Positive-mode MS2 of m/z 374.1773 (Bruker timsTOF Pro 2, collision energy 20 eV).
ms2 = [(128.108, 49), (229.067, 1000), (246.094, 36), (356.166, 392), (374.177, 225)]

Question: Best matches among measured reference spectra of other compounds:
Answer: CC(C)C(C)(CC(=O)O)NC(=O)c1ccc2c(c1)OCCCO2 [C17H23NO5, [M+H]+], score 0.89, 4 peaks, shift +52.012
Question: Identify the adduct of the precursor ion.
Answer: [M+H]+
Question: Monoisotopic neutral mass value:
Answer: 373.1689
Question: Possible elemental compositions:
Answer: C21H24FNO4 (+2.9 ppm), C13H28FN3O6S (+4.7 ppm), C15H33Cl2N3OS (-5.7 ppm), C12H23F4N7S (+7.6 ppm); 69 CHNOPSFCl formulas within 10 ppm
Question: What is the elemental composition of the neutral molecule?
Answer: C21H24FNO4
Question: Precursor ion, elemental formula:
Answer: C21H25FNO4+
Question: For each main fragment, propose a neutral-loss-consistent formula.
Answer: 356.166 C21H23FNO3+; 229.067 C14H10FO2+; 128.108 C7H14NO+
Question: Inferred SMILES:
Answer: c1cc(C(=O)NCC(O)C2CCOCC2)c(F)cc1-c1ccc(OC)cc1
Question: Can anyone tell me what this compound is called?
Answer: 3-fluoro-N-[2-hydroxy-2-(oxan-4-yl)ethyl]-4'-methoxy-[1,1'-biphenyl]-4-carboxamide
